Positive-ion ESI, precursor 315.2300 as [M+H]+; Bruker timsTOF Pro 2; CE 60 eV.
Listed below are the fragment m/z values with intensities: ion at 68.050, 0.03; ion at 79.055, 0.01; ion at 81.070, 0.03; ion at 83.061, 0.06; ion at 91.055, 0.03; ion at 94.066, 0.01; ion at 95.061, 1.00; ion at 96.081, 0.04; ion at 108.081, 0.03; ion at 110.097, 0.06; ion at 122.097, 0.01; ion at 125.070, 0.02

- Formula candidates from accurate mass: C16H30F4O (-1.8 ppm), C17H26N6 (+2.6 ppm), C16H30N2O4 (+6.9 ppm), C18H31FO3 (-9.5 ppm); 10 CHNOPSFCl formulas within 10 ppm
- Anyone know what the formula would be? C17H26N6
- Annotated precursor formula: C17H27N6+
- Major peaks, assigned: 110.097 C7H12N+; 96.081 C6H10N+; 95.061 C5H7N2+; 83.061 C4H7N2+
- how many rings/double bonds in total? 8
- Please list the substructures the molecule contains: secondary amine; tertiary amine; piperidine; imidazole; pyrazole
- Annotation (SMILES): Cc1n[nH]cc1CN(Cc1nccn1C)C1CC12CCNCC2
